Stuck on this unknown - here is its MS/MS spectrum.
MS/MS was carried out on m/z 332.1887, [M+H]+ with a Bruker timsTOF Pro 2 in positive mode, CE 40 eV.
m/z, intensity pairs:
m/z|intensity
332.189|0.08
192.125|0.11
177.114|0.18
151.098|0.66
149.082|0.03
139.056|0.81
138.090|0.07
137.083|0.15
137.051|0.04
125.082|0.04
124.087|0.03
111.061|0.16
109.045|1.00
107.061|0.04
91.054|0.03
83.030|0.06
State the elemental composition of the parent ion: C17H23FN5O+
What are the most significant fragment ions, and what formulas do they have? 151.098 C7H11N4+, 139.056 C8H8FO+, 109.045 C7H6F+
State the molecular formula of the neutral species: C17H22FN5O
Rings/DBs: 9
Structure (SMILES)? CNc1cc(N2CCN(Cc3cc(F)ccc3OC)CC2)ncn1
